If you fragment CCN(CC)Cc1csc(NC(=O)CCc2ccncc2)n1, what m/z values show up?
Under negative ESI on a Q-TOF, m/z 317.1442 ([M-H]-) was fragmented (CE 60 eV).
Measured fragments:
        #       m/z    I(rel) assignment
        1    69.988      0.03
        2    93.046      0.06
        3    97.993      0.06  C3H2N2S-
        4   111.002      0.10  C4H3N2S-
        5   112.010      0.12  C4H4N2S-
        6   126.013      0.03
        7   131.062      0.17   C8H7N2-
        8   147.057      0.03  C8H7N2O-
        9   174.068      1.00
Collision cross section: 184.4
